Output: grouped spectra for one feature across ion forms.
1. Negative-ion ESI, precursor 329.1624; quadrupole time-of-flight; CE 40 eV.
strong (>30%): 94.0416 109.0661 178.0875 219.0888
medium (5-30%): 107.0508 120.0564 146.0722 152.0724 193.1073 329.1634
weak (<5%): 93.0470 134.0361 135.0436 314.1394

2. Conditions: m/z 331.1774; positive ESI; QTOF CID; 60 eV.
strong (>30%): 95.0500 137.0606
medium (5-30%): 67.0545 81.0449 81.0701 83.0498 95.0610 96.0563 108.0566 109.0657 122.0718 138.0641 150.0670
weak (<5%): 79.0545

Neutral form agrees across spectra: 330.1697 from 329.1624 as [M-H]-, 330.1701 from 331.1774 as [M+H]+.
Molecular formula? C17H22N4O3. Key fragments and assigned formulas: from the [M-H]- precursor, 219.0888 C10H11N4O2-; 178.0875 C10H12NO2-; 109.0661 C7H9O-; 107.0508 C7H7O-; 94.0416 C4H4N3-. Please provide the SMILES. Cc1oc(C)c(C(=O)NC2CCOCC2Nc2ccncn2)c1C. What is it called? 2,4,5-trimethyl-N-[(3S,4S)-3-[(pyrimidin-4-yl)amino]oxan-4-yl]furan-3-carboxamide.
